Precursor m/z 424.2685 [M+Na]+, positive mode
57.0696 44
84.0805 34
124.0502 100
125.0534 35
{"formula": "C22H35N5O2", "fragments": "84.0805 C5H10N+, 57.0696 C4H9+", "groups": "amide; lactam; piperidine; pyrimidine", "smiles": "Cc1cc(CN(CC(C)C)C(=O)C2CCN(C)C(=O)C2)nc(N2CCCCC2)n1", "instrument": "Orbitrap ID-X", "collision_energy": "NCE 60%"}
